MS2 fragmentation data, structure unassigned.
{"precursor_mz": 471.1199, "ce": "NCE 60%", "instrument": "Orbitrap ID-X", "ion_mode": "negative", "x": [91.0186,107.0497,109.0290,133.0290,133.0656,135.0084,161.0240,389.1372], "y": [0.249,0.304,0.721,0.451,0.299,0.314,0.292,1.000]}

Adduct [M+Cl]- -> M = 471.1199 - 34.9694 = 436.1505 Da
Formula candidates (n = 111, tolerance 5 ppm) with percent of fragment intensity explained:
C18H21FN6O6 -0.4 ppm, 100%
C26H25FO3S -0.8 ppm, 100%
C20H24F4O6 -0.9 ppm, 100%
C19H25N4O6P -1.5 ppm, 100%
C25H24O7 -3.9 ppm, 100%
Coverage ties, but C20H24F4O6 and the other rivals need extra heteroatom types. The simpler C25H24O7 is right (-3.9 ppm; RDBE 14).
With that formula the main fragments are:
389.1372 C24H21O5-, loss of CH3ClO2
161.0240 C9H5O3-, loss of C16H19ClO4
135.0084 C7H3O3-, loss of C18H21ClO4
133.0290 C8H5O2-, loss of C17H19ClO5
109.0290 C6H5O2-, loss of C19H19ClO5
107.0497 C7H7O-, loss of C18H17ClO6
91.0186 C6H3O-, loss of C19H21ClO6
Candidate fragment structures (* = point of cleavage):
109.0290 *Oc1cc(O)ccc1*
91.0186 *c1ccc(O)cc1*
Natural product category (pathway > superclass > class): Shikimates and Phenylpropanoids / Isoflavonoids / Coumaronochromones
Source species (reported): Erythrina senegalensis
Assigned: Erysenegalensein J / C25H24O7 / CC(C)=CCc1c2c(c(O)c3c1OC1Oc4cc(O)ccc4C1(O)C3=O)C=CC(C)(C)O2
